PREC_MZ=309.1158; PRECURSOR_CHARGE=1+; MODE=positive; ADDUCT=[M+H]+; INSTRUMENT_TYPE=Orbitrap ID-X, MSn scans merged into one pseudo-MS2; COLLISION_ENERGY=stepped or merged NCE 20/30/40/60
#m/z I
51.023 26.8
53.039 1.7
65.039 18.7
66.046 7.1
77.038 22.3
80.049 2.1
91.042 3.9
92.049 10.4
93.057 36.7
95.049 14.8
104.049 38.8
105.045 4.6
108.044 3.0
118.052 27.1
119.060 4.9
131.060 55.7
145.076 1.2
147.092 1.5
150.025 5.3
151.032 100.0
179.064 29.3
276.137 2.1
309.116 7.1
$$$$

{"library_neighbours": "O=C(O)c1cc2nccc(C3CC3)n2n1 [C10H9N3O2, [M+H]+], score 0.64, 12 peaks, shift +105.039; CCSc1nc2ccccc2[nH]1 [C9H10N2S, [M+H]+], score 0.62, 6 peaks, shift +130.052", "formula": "C17H16N4S", "fragments": "179.064 C9H11N2S+; 151.032 C7H7N2S+; 131.060 C8H7N2+; 118.052 C7H6N2+; 77.038 C6H5+", "diagnostic_ions": "77.038 = phenyl", "smiles": "c1(CSc2nc3ccccc3n2CC)nc2ccccc2[nH]1"}
